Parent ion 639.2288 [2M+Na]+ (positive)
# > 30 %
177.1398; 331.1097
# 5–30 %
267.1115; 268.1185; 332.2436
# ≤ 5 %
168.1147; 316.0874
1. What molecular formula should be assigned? C15H20N2O3S
2. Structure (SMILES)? COc1ccc2[nH]cc(CC(=O)NC(C)CS(C)=O)c2c1
3. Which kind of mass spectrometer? Bruker timsTOF Pro 2
4. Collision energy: 40 eV
5. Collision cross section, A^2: 246.3
